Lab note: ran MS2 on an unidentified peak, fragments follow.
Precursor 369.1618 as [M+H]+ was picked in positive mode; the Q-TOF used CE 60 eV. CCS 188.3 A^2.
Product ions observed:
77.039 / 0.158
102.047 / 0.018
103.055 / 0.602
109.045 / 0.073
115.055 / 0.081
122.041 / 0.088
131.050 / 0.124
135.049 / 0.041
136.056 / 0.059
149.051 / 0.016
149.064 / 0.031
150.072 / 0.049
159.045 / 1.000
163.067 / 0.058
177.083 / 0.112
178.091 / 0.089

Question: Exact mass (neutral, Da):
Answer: 368.1536
Question: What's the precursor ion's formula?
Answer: C21H22FN2O3+
Question: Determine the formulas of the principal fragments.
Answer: 177.083 C10H10FN2+; 159.045 C10H7O2+; 103.055 C8H7+
Question: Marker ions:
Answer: 109.045 = fluorobenzyl
Question: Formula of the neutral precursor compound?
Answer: C21H21FN2O3
Question: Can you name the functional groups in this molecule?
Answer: amide; methoxy; aniline nitrogen; benzene ring; piperazine; furan; aryl fluoride
Question: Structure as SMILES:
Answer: COCc1c(C(=O)N2CCN(c3ccccc3F)CC2)oc2ccccc12
Question: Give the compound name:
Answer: 1-(2-fluorophenyl)-4-[3-(methoxymethyl)-1-benzofuran-2-carbonyl]piperazine
